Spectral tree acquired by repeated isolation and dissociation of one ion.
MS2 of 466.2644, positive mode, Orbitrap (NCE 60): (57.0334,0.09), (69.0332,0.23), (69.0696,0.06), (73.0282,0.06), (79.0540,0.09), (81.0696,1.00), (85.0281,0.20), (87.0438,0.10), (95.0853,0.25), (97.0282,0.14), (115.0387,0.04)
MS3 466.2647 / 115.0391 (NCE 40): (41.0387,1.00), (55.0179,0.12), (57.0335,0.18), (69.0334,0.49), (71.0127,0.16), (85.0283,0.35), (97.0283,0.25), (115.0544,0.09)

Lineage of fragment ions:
C21H40NO10+, minus C16H33NO7 gives C5H7O3+
Which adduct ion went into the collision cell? [M+NH4]+. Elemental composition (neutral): C21H36O10. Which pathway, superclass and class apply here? Terpenoids / Monoterpenoids. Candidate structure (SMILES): C(CCC(C)=CCOC1OC(COC2OCC(O)(CO)C2O)C(O)C(O)C1O)=C(C)C.
